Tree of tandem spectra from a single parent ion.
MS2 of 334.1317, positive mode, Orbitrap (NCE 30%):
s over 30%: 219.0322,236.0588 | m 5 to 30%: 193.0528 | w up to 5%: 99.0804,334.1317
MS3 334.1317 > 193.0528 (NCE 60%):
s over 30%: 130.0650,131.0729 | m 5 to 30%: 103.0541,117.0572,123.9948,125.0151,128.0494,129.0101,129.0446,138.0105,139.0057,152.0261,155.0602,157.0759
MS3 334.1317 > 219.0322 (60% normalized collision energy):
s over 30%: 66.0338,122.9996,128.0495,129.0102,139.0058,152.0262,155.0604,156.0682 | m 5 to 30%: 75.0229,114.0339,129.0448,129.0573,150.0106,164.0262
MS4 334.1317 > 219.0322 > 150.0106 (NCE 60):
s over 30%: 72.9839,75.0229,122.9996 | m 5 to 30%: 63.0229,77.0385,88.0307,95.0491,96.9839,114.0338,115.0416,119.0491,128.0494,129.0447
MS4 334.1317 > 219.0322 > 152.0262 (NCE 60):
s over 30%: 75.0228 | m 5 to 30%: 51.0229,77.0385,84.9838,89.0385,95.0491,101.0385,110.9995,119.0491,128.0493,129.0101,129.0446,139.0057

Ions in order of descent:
C17H21ClN3O2+ -(C7H11NO2)-> C10H10ClN2+
C17H21ClN3O2+ -(C6H13NO)-> C11H8ClN2O+
- What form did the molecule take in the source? [M+H]+
- Which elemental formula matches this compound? C17H20ClN3O2
- Putative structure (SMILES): Cc1c(C(=O)NC2(C)CCOCC2)cnn1-c1ccccc1Cl
